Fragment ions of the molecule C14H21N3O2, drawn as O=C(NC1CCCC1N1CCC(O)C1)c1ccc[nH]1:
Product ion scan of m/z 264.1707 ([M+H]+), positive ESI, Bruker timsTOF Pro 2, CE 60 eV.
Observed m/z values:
Major (30-100%): 94.0291 [C5H4NO+], 84.0813 [C5H10N+] | Moderate (5-30%): 68.0501 [C4H6N+], 67.0548 [C5H7+], 66.0344 [C4H4N+] | Minor (0-5%): 136.1135 [C9H14N+], 111.0560 [C5H7N2O+], 96.0816 [C6H10N+]
CCS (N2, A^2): 162.4
